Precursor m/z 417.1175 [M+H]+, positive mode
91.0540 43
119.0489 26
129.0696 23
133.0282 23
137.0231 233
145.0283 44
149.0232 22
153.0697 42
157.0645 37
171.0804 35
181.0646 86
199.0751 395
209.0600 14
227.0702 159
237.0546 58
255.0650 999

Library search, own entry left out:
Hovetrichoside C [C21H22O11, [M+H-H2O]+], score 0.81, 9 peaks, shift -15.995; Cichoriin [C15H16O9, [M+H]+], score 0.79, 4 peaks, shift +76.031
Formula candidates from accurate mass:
C17H24F4O3S2 (-0.2 ppm), C21H20O9 (-1.2 ppm), C24H18FN2O2P (+3.0 ppm); 117 CHNOPSFCl formulas within 5 ppm
Elemental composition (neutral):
C21H20O9
Assign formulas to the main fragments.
255.0650 C15H11O4+; 237.0546 C15H9O3+; 227.0702 C14H11O3+; 145.0283 C9H5O2+
What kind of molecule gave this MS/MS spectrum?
Phenylpropanoids and polyketides > Isoflavonoids > Isoflavonoid O-glycosides
Give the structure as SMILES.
O=c1c(-c2ccc(O)cc2)coc2cc(OC3OC(CO)C(O)C(O)C3O)ccc12
Which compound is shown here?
Daidzin
MS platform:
Orbitrap ID-X
Collision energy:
NCE 60
